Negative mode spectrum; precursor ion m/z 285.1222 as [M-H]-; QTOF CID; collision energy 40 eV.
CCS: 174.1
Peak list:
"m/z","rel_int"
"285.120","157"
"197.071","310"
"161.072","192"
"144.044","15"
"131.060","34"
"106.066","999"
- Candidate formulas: C14H17F3N2O (+0.6 ppm), C10H24FN2O2PS (+5.1 ppm), C8H20ClFN6O2 (-8.9 ppm); 27 CHNOPSFCl formulas within 10 ppm
- What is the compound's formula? C14H17F3N2O
- What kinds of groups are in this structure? amide; trifluoromethyl
- Canonical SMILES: O=C(NCC1(C(F)(F)F)CCC1)c1[nH]ccc1C1CC1
